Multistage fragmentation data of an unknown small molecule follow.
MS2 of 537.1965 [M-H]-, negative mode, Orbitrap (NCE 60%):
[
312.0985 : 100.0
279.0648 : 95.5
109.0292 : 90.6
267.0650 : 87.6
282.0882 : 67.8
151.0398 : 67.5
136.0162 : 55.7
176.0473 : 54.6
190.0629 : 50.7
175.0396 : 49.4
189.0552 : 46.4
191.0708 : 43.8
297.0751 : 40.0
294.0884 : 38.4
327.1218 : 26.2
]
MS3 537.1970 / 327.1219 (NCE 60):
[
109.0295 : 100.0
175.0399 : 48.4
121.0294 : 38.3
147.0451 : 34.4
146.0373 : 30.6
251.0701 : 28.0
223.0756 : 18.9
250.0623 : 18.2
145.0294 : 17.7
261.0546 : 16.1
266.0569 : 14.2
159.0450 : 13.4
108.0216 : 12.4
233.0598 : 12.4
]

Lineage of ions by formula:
C26H33O12-, minus C7H14O7 gives C19H19O5-
formula: C26H34O12
smiles: COc1cc(C(O)C2COC(c3ccc(OC4OC(CO)C(O)C(O)C4O)c(OC)c3)C2CO)ccc1O
name: challenge-125
